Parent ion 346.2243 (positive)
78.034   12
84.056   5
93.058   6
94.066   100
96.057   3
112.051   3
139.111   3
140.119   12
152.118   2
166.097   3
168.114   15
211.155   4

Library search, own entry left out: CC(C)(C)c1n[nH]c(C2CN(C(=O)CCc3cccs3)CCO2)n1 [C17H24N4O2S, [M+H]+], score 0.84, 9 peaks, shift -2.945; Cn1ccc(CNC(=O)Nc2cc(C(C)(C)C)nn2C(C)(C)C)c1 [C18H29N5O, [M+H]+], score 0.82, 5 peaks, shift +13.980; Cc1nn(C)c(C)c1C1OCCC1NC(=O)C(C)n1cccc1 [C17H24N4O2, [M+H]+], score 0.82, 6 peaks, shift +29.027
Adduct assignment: [M+H]+
Which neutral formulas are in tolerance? C18H27N5O2 (+1.6 ppm), C13H27F4N5O (+5.4 ppm), C16H26F3N5 (+8.7 ppm); 19 CHNOPSFCl formulas within 10 ppm
Q: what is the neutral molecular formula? C18H27N5O2
What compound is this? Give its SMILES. CC(CC(=O)N1CCOC(c2nc(C(C)(C)C)n[nH]2)C1)n1cccc1
Compound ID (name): 1-[2-(3-tert-butyl-1H-1,2,4-triazol-5-yl)morpholin-4-yl]-3-(1H-pyrrol-1-yl)butan-1-one
Instrument: Bruker timsTOF Pro 2
Collision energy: 60 eV
Collision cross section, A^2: 180.9
